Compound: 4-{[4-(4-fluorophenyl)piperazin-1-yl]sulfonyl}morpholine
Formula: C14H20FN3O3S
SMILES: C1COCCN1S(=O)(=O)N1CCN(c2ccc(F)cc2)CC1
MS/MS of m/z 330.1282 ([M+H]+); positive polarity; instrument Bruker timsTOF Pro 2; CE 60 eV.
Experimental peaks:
91.0547 25
95.0297 39 C6H4F+
109.0456 28 C7H6F+
122.0406 76 C7H5FN+
123.0484 65
136.0563 34 C8H7FN+
138.0722 999 C8H9FN+
150.0724 24 C9H9FN+
CCS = 170.6
